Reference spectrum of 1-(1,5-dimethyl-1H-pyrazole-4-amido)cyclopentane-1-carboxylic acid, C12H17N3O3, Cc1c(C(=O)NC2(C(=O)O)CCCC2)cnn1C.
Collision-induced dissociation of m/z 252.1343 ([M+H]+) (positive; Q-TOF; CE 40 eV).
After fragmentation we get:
82.029 82 C4H4NO+
84.045 2 C4H6NO+
84.081 4 C5H10N+
95.061 5 C5H7N2+
97.077 36 C5H9N2+
99.056 3
109.040 6 C5H5N2O+
123.056 100 C6H7N2O+
123.092 7
134.060 2
140.082 23 C6H10N3O+
141.067 2
187.086 4 C11H11N2O+
189.103 16 C11H13N2O+
206.130 18 C11H16N3O+
